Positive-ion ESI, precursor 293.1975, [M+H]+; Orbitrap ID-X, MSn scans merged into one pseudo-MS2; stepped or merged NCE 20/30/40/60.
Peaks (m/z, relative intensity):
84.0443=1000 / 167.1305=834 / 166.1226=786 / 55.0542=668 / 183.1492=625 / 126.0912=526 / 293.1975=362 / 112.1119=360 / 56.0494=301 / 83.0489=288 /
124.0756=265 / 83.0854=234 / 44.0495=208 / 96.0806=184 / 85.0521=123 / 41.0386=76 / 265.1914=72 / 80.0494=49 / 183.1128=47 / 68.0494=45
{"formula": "C15H24N4O2", "smiles": "O=C1C(n2cc(CCCO)nn2)CCN1C1CCCCC1"}
